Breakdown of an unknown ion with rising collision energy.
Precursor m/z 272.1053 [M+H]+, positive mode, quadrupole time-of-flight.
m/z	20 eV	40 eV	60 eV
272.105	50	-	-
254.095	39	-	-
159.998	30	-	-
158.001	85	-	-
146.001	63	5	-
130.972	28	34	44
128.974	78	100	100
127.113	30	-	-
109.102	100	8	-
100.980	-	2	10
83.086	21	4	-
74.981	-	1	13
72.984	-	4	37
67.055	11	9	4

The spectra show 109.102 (C8H13+) as the strongest signal at low energy, with 128.974 (C5H2ClO2+) taking its place at high energy.
Question: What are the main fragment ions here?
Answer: 254.095 C13H17ClNO2+, 158.001 C6H5ClNO2+, 146.001 C5H5ClNO2+, 128.974 C5H2ClO2+, 127.113 C8H15O+, 109.102 C8H13+, 100.980 C4H2ClO+, 83.086 C6H11+
Question: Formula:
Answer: C13H18ClNO3
Question: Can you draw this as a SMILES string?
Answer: CC(C)C1OCCC1CNC(=O)c1ccc(Cl)o1
